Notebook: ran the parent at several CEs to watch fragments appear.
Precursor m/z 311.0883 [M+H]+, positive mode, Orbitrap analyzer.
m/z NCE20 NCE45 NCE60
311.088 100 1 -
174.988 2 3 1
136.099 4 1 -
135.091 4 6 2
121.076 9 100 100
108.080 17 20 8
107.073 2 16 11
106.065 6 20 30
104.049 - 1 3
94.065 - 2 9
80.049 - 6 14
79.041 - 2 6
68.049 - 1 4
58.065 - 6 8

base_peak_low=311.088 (C14H19N2O2S2+); base_peak_high=121.076 (C7H9N2+)
Assigned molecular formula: C14H18N2O2S2
SMILES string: c1(S(=O)(=O)N(C)C(C)c2cccnc2)cc(C)c(C)s1
